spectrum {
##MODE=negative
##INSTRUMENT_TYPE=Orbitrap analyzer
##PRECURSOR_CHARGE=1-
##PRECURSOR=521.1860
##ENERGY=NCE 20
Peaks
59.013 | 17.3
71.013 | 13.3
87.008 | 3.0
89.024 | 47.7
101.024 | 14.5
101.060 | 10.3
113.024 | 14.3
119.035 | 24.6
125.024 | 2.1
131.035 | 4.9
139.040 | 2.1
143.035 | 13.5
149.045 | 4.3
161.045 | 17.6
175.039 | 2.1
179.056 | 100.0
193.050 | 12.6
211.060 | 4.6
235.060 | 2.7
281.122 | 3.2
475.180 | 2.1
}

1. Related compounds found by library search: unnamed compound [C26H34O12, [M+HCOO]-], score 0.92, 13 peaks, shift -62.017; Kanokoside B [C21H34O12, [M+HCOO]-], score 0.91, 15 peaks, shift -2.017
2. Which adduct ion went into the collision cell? [M+HCOO]-
3. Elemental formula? C21H32O12
4. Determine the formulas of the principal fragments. 179.056 C6H11O6-; 161.045 C6H9O5-; 143.035 C6H7O4-; 119.035 C4H7O4-; 113.024 C5H5O3-; 101.024 C4H5O3-; 89.024 C3H5O3-; 59.013 C2H3O2-
5. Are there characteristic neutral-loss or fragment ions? 113.024 = hexuronic-acid or hexose ring fragment; 59.013 = acetate or sugar cross-ring ion
6. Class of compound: Carbohydrates and carbohydrate conjugates
7. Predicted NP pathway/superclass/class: Terpenoids / Monoterpenoids
8. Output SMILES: C1(COC2OC(CO)C(O)C(O)C2O)=COC(OC(=O)CC(C)C)C2C1C1OC1C2(O)CO
9. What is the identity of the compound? Kanokoside A
10. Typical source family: Caprifoliaceae
